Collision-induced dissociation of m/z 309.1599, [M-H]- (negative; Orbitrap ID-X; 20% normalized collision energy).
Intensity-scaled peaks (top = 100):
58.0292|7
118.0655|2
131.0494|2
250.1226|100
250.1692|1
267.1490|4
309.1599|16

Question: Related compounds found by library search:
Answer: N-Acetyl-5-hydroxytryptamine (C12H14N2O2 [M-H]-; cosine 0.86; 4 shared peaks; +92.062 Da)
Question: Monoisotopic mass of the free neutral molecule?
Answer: 310.1681
Question: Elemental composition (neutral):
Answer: C19H22N2O2
Question: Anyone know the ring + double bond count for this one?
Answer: 10
Question: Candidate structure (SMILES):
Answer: CC(=O)NC(Cc1ccccc1)C(=O)NC(C)c1ccccc1
